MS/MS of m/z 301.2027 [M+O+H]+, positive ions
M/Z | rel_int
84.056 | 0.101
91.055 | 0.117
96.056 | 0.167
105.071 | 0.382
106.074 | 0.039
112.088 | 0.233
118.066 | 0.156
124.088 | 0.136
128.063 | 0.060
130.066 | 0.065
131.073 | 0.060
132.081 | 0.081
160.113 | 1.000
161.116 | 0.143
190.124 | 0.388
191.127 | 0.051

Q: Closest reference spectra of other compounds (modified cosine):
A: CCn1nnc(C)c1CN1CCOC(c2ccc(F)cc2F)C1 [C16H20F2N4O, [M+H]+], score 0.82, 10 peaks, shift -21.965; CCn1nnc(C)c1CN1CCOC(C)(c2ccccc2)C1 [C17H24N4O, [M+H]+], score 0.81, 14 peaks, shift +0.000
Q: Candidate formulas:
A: C17H24N4 (+1.5 ppm), C16H29ClN2 (-5.0 ppm), C16H28O4 (+6.2 ppm), C11H26F2N4O2 (-6.6 ppm); 6 CHNOPSFCl formulas within 10 ppm
Q: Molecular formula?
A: C17H24N4
Q: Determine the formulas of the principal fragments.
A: 160.113 C11H14N+; 118.066 C8H8N+; 112.088 C5H10N3+; 105.071 C8H9+; 96.056 C4H6N3+
Q: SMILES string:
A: Cc1n[nH]cc1CNCc1ccccc1CN1CCCC1
Q: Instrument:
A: Bruker timsTOF Pro 2
Q: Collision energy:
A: 40 eV
Q: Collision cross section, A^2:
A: 179.0
